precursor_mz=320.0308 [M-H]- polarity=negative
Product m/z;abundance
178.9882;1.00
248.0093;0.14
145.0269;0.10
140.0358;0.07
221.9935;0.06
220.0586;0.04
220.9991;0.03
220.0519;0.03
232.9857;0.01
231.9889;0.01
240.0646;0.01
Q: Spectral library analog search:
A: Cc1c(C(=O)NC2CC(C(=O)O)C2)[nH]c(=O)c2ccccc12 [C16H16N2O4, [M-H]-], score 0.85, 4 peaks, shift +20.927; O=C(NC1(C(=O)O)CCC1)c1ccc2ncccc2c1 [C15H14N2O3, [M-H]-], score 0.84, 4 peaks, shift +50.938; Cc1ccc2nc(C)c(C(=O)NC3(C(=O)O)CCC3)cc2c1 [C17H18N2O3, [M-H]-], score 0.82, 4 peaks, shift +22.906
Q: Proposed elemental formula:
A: C13H11ClF3NO3
Q: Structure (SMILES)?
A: O=C(NC1CC(C(=O)O)C1)c1cc(Cl)cc(C(F)(F)F)c1
Q: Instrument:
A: Bruker timsTOF Pro 2
Q: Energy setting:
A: 40 eV
Q: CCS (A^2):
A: 178.7
